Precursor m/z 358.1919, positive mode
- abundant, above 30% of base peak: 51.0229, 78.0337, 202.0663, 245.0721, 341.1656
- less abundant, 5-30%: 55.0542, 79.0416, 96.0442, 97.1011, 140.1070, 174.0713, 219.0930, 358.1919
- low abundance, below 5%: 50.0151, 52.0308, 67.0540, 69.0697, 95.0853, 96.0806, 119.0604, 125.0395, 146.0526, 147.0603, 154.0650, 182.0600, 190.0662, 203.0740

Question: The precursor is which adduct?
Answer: [M+H]+
Question: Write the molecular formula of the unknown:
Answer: C20H24FN3O2
Question: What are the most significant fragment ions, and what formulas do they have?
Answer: 341.1656 C20H22FN2O2+; 245.0721 C13H10FN2O2+; 202.0663 C12H9FNO+; 174.0713 C11H9FN+; 97.1011 C7H13+; 79.0416 C5H5N+; 78.0337 C5H4N+; 51.0229 C4H3+
Question: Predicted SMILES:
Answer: CC1(N)CCCCC1C(=O)NCc1ccc(Oc2cccnc2)c(F)c1
Question: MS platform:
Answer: Orbitrap ID-X, MSn scans merged into one pseudo-MS2
Question: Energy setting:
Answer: NCE 20/30/40/60 merged
